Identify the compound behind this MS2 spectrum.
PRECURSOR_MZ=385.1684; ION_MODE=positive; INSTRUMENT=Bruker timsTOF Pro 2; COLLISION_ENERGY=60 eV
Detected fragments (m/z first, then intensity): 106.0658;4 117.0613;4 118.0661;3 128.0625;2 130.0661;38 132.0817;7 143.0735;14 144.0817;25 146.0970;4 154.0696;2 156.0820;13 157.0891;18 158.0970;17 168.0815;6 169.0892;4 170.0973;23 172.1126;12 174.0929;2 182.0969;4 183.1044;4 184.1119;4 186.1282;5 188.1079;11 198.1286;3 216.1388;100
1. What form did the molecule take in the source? [M+H]+
2. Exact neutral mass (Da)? 384.1605
3. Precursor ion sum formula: C22H26ClN2O2+
4. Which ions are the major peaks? 216.1388 C14H18NO+; 144.0817 C10H10N+; 130.0661 C9H8N+
5. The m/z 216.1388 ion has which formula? C14H18NO+
6. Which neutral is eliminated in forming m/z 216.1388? C8H8ClNO
7. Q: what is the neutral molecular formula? C22H25ClN2O2
8. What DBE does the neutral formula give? 11
9. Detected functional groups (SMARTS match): amide, aniline nitrogen, benzene ring, aryl chloride
10. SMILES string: CC(C(=O)NCc1ccccc1Cl)N1CC2(CCOCC2)c2ccccc21
